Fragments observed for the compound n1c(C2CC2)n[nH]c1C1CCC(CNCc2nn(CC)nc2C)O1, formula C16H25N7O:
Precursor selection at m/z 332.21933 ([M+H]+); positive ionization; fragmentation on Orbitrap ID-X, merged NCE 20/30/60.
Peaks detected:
124.08663 (int. 100) C6H10N3+; 332.21851 (int. 48) C16H26N7O+; 96.05532 (int. 43) C4H6N3+; 192.11306 (int. 11) C10H14N3O+; 112.09922 (int. 7); 233.15097 (int. 6); 128.10685 (int. 5); 42.03371 (int. 5) C2H4N+
